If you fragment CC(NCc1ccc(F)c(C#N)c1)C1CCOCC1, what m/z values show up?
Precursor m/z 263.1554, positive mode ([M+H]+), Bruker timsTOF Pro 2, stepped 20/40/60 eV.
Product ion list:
[pico m/z 67.054, int. 13 / pico m/z 69.070, int. 18 / pico m/z 71.049, int. 8 / pico m/z 79.054, int. 2 / pico m/z 83.085, int. 9 / pico m/z 93.070, int. 5 / pico m/z 95.086, int. 73 / pico m/z 107.030, int. 25 / pico m/z 108.025, int. 4 / pico m/z 113.097, int. 63 / pico m/z 114.035, int. 3 / pico m/z 134.041, int. 100 / pico m/z 151.067, int. 27 / pico m/z 263.156, int. 47]
